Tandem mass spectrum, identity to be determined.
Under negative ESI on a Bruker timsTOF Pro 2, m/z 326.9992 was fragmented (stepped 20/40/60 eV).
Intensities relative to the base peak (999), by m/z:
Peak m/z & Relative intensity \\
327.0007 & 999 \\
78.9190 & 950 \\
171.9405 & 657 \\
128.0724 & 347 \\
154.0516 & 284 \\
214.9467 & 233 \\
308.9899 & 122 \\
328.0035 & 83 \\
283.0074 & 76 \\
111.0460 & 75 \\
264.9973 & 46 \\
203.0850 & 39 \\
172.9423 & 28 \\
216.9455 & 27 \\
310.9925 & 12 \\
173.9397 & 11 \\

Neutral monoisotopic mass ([M-H]-): 326.9992 + 1.0073 = 328.0065 Da
The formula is C12H13BrN2O4 (+1.9 ppm, RDBE 7).
Annotated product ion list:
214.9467 C6H4BrN2O2-, loss of C6H8O2
171.9405 C5H3BrNO-, loss of C7H9NO3
154.0516 C7H8NO3-, loss of C5H4BrNO
128.0724 C6H10NO2-, loss of C6H2BrNO2
78.9190 Br-, loss of C12H12N2O4; bromide
Product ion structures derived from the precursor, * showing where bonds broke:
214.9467 *NC(=O)c1c[nH]c(=O)c(Br)c1
171.9405 *c1c[nH]c(=O)c(Br)c1
154.0516 *C(=O)NC1(C(=O)O)CCCC1
128.0724 *NC1(C(=O)O)CCCC1
We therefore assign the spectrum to O=C(NC1(C(=O)O)CCCC1)c1c[nH]c(=O)c(Br)c1, a compound of formula C12H13BrN2O4.
